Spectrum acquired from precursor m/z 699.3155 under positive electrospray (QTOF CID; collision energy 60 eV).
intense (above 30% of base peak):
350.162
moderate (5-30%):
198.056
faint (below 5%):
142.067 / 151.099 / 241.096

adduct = [2M+H]+
formula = C19H19N5O2
fragments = 350.162 C19H20N5O2+; 241.096 C14H13N2O2+; 198.056 C12H8NO2+
smiles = CCc1nnc2n1CCN(C(=O)c1ccnc(Oc3ccccc3)c1)C2
